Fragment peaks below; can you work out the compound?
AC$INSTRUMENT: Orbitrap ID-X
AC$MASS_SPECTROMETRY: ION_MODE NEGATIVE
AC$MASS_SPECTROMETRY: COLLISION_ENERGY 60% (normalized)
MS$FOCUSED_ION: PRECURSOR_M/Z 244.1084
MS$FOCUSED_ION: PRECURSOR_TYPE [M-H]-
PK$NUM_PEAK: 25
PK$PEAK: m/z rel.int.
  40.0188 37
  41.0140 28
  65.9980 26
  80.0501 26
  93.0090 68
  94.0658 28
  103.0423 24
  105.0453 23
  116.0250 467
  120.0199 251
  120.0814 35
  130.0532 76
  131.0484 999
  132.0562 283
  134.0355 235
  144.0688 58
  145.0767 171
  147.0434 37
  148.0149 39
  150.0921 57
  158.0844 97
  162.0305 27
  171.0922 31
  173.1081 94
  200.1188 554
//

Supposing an [M-H]- ion, M works out to 244.1084 + 1.0073 = 245.1157 Da.
5 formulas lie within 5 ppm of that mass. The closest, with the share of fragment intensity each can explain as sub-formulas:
C8H16ClN7 +0.4 ppm, 7%
C8H15F4N3O +2.2 ppm, 29%
C13H15N3O2 -3.1 ppm, 100%
C5H17ClFN7O -4.2 ppm, 4%
Anyone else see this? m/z 200.1188 fits C12H14N3- from C13H15N3O2 but nothing from C8H15F4N3O.
The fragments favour C13H15N3O2 (-3.1 ppm; RDBE 8).
Top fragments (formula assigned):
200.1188 C12H14N3-, loss of carbon dioxide (CO2)
158.0844 C10H10N2-, loss of C3H4NO2
134.0355 C6H4N3O-, loss of C7H10O
132.0562 C7H6N3-, loss of C6H8O2
131.0484 C7H5N3-, loss of C6H9O2
130.0532 C8H6N2-, loss of C5H8NO2
116.0250 C6H2N3-, loss of C7H12O2
Putative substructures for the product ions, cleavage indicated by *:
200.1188 *c1cc(C)nc2c1cnn2C1CCCC1
132.0562 *c1cc(C)nc2c1cnn2*
131.0484 *c1cc(C)nc2c1cnn2*
Output: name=1-cyclopentyl-6-methyl-1H-pyrazolo[3,4-b]pyridine-4-carboxylic acid; formula=C13H15N3O2; smiles=C1(n2ncc3c(C(=O)O)cc(C)nc32)CCCC1
